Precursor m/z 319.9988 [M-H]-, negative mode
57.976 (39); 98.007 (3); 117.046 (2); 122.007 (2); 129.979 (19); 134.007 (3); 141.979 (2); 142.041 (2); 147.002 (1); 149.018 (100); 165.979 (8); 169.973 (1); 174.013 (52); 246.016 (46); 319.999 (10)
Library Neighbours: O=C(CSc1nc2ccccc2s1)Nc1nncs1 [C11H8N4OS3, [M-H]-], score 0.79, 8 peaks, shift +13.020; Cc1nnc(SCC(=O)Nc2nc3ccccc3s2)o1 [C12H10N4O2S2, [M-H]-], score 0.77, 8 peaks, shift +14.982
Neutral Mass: 321.0064
Formula: C13H11N3OS3
Fragments: 149.018 C7H5N2S-, 129.979 C4H4NS2-, 57.976 CNS-
Smiles: c1sc(SCC(=O)Nc2nc3ccccc3s2)nc1C
Instrument: Orbitrap ID-X, MSn scans merged into one pseudo-MS2
Collision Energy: stepped or merged NCE 20/30/40/60
